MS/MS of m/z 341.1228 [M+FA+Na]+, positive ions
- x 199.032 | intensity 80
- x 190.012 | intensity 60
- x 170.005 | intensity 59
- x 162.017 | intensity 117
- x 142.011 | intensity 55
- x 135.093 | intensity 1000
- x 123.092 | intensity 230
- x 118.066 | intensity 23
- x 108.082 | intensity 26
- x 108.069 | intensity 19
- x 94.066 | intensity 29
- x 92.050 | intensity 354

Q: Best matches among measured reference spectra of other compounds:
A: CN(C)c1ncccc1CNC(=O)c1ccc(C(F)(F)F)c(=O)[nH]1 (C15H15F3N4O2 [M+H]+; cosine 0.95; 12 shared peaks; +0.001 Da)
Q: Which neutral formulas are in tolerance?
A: C14H16N4O2 (+2.8 ppm), C10H21FO7 (+3.6 ppm), C11H20N4O2S (-9.5 ppm); 19 CHNOPSFCl formulas within 10 ppm
Q: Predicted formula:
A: C14H16N4O2
Q: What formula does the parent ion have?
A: C15H18N4NaO4+
Q: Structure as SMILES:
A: O=C(c1ccc[nH]c1=O)N1CCCC(c2ccn[nH]2)C1
Q: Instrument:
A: Bruker timsTOF Pro 2
Q: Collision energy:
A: 40 eV
Q: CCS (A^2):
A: 178.8
